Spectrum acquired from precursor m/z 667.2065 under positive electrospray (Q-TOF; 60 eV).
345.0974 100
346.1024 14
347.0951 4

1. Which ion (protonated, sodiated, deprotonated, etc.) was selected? [2M+Na]+
2. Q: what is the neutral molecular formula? C16H19ClN2O3
